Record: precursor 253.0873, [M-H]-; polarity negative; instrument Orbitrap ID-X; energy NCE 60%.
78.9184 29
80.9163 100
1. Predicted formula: C16H14O3
2. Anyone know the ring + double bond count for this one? 10
